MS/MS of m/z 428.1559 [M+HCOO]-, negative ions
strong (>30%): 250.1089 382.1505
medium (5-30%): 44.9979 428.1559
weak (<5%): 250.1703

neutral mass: 383.1594
candidate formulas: C16H27F2NO5S (-0.3 ppm), C14H30ClN5OS2 (-0.9 ppm), C19H21N5O4 (-4.3 ppm); 42 CHNOPSFCl formulas within 5 ppm
formula: C19H21N5O4
fragments: 382.1505 C19H20N5O4-
neutral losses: CH2O2 (formic acid from the adduct) to 382.1505
smiles: OCC1OC(n2cnc3c(NC4CCc5ccccc54)ncnc32)C(O)C1O
instrument: Orbitrap ID-X
collision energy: NCE 15
